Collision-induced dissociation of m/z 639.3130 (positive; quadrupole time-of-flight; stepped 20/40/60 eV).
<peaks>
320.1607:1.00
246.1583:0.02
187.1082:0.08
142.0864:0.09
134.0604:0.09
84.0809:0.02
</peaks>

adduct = [2M+H]+
formula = C16H21N3O4
fragments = 320.1607 C16H22N3O4+; 187.1082 C8H15N2O3+; 142.0864 C7H12NO2+; 134.0604 C8H8NO+
groups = carboxylic acid, amide, lactam, pyridine
smiles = Cc1ccncc1CC(=O)NC1CCCCN(CC(=O)O)C1=O
